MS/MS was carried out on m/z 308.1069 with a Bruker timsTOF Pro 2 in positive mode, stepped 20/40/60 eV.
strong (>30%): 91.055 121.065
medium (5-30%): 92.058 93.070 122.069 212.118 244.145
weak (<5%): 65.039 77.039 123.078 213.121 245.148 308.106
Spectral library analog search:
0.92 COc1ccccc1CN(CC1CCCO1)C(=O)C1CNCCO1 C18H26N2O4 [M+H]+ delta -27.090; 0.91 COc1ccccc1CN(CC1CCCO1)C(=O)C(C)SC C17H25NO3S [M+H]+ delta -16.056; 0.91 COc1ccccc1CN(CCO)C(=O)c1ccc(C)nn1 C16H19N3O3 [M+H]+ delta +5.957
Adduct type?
[M+H]+
MolecularFormula:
C14H17N3O3S
Which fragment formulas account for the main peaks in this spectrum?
121.065 C8H9O+, 93.070 C7H9+, 91.055 C7H7+, 65.039 C5H5+
Report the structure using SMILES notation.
COc1ccccc1CS(=O)(=O)Cc1nc(C2CC2)n[nH]1
What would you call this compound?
3-cyclopropyl-5-{[(2-methoxyphenyl)methanesulfonyl]methyl}-1H-1,2,4-triazole
